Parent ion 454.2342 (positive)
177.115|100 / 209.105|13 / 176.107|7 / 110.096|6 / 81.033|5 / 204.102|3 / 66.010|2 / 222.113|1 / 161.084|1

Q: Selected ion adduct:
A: [M+H]+
Q: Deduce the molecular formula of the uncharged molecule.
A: C25H31N3O5
Q: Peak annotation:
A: 177.115 C11H15NO+; 176.107 C11H14NO+
Q: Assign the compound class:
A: Azoles
Q: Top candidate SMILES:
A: CCc1cc(-c2noc(-c3cc(OC)nc(C4CCCC4)c3)n2)cc(C)c1OCC(O)CO
Q: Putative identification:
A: Cenerimod
Q: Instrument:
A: Orbitrap ID-X
Q: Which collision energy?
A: NCE 60%
